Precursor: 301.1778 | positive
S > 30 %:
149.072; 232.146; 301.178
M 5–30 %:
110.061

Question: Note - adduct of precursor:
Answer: [M+H]+
Question: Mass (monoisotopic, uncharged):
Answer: 300.1699
Question: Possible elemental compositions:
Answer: C15H20N6O (+2.2 ppm), C14H24F4O2 (-2.4 ppm), C15H28N2S2 (+3.8 ppm), C17H26F2S (-6.0 ppm), C10H20F4N6 (+6.5 ppm); 22 CHNOPSFCl formulas within 10 ppm
Question: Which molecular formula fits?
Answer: C15H20N6O
Question: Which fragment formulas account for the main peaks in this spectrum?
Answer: 232.146 C13H18N3O+; 149.072 C8H9N2O+; 110.061 C6H8NO+
Question: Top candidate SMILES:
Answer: O=C(c1cc(C2CC2)n(C)n1)N1CCCC(n2ccnn2)C1
Question: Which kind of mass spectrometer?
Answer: Bruker timsTOF Pro 2
Question: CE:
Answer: 20 eV
